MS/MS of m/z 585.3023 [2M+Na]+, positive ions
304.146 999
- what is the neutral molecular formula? C14H23N3OS
- Instrument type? Bruker timsTOF Pro 2
- Energy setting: 40 eV
- CCS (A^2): 257.4
